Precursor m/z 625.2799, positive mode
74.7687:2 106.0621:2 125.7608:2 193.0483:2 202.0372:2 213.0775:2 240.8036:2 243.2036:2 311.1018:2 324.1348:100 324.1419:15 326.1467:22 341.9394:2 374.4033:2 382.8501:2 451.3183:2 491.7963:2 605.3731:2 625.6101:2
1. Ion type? [2M+Na]+
2. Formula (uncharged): C13H23N3O3S
3. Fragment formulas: 324.1348 C13H23N3NaO3S+
4. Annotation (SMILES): Cc1cc(C)n(CC(C)CNC(=O)C(C)S(C)(=O)=O)n1
5. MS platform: Bruker timsTOF Pro 2
6. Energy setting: 20/40/60 eV combined
7. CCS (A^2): 233.9
